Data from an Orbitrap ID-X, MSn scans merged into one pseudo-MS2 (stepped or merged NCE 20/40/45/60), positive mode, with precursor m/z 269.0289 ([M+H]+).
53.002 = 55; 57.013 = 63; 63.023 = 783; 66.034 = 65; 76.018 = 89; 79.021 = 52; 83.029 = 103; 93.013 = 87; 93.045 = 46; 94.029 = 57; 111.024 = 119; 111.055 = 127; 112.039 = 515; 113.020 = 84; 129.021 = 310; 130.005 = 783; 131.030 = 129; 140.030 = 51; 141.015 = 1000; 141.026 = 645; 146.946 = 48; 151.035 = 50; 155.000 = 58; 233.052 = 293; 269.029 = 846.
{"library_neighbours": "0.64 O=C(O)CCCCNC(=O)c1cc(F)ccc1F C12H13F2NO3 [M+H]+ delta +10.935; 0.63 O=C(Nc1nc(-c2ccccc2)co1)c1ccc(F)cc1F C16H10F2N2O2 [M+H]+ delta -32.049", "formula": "C12H7ClF2N2O", "groups": "amide; benzene ring; pyridine; aryl fluoride; aryl chloride", "smiles": "O=C(Nc1ccc(Cl)nc1)c1ccc(F)c(F)c1"}
